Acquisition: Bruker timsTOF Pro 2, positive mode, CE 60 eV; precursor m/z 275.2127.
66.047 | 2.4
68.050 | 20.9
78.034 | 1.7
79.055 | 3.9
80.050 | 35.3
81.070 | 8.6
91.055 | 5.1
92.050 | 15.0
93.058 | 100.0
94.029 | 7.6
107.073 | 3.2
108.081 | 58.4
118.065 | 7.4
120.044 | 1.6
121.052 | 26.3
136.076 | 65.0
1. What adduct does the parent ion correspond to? [M+H-H2O]+
2. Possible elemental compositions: C10H28N8S (+0.8 ppm), C17H28N2O2 (+3.1 ppm), C16H33ClO2 (-3.1 ppm), C14H32N2O2S (-8.4 ppm); 9 CHNOPSFCl formulas within 10 ppm
3. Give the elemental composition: C17H28N2O2
4. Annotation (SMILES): CC(C)c1[nH]ccc1C(=O)NCC(C)(C)C1(O)CCCC1
